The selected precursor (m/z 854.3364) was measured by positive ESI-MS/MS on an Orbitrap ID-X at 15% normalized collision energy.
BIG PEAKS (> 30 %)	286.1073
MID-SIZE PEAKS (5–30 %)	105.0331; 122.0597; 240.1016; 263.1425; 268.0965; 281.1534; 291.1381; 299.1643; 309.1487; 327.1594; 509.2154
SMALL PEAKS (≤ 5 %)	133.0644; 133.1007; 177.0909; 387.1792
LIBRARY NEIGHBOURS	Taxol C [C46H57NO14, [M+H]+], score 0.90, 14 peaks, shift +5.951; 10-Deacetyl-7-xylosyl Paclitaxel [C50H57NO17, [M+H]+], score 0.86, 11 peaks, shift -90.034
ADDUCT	[M+H]+
FORMULA	C47H51NO14
FRAGMENTS	286.1073 C16H16NO4+; 268.0965 C16H14NO3+; 240.1016 C15H14NO2+; 122.0597 C7H8NO+; 105.0331 C7H5O+
SMILES	CC(=O)OC1C(=O)C2(C)C(O)CC3OCC3(OC(C)=O)C2C(OC(=O)c2ccccc2)C2(O)CC(OC(=O)C(O)C(NC(=O)c3ccccc3)c3ccccc3)C(C)=C1C2(C)C
MAIN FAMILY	Taxaceae
